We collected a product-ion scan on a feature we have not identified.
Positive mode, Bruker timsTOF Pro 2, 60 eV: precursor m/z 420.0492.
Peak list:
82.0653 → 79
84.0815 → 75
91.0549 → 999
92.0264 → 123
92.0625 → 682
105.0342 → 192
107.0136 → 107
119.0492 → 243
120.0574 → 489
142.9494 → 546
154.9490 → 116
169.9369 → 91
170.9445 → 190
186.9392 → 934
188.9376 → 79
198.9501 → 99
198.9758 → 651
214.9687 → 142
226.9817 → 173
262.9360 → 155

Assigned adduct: [M+H]+. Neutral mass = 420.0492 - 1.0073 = 419.0419 Da.
Elemental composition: C16H22BrNO5S, +4.1 ppm, RDBE 6.
Identify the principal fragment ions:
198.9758 C8H8BrO+, loss of C8H15NO4S
170.9445 C6H4BrO+, loss of C10H19NO4S
142.9494 C5H4Br+, loss of C11H19NO5S
120.0574 C8H8O+, loss of C8H15BrNO4S
119.0492 C8H7O+, loss of C8H16BrNO4S
92.0625 C7H8+, loss of C9H15BrNO5S
91.0549 C7H7+, loss of C9H16BrNO5S
Possible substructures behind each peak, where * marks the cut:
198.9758 *c1ccc(Br)c(OCC)c1
170.9445 *Oc1cc(*)ccc1Br
120.0574 *c1ccc(*)c(OCC)c1
119.0492 *c1ccc(*)c(OCC)c1
Compound: O(CC)C(=O)C1CCCN(S(=O)(=O)c2ccc(Br)c(OCC)c2)C1; Formula: C16H22BrNO5S
